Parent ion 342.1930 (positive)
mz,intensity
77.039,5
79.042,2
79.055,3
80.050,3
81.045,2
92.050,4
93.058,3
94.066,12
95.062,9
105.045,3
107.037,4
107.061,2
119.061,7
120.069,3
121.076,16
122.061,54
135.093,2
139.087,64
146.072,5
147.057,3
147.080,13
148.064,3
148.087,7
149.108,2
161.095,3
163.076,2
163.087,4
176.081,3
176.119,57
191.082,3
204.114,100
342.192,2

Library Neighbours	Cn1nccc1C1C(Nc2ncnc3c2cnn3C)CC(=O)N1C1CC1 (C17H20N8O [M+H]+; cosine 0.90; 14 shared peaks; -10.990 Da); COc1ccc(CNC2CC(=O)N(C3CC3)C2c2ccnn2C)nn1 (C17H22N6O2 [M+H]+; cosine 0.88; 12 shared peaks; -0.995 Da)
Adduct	[M+H]+
Formula	C18H23N5O2
Fragments	204.114 C11H14N3O+; 176.119 C10H14N3+; 139.087 C7H11N2O+
Rdbe	10
Smiles	COc1cccc(CNC2CC(=O)N(C3CC3)C2c2ccnn2C)n1
Instrument	Bruker timsTOF Pro 2
Collision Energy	20/40/60 eV combined
Ccs	178.0
